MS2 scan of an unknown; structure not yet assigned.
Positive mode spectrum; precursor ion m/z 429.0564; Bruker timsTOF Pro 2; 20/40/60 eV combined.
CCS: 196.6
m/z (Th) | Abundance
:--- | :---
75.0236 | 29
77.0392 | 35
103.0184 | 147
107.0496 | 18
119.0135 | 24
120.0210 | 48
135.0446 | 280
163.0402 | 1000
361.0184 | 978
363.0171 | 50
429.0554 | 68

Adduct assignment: [M+H]+. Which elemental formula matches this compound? C19H17BrN4O3. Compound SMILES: c1cncn1CCN(C(=O)c1ccc(C(=O)OC)cc1)c1ccc(Br)cn1.
